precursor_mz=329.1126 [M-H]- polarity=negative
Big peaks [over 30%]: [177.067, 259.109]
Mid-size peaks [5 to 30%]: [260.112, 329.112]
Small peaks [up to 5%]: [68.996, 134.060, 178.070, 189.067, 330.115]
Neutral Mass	330.1191
Formula	C15H17F3N2O3
Precursor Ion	C15H16F3N2O3-
Fragments	259.109 C14H15N2O3-; 177.067 C9H9N2O2-; 134.060 C8H8NO-
Groups	amide, alcohol, pyridine, piperidine, trifluoromethyl
Smiles	O=C(c1cc(C2CC2)[nH]c(=O)c1)N1CCC(O)(C(F)(F)F)CC1
Instrument	Bruker timsTOF Pro 2
Collision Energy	20/40/60 eV combined
Ccs	179.9
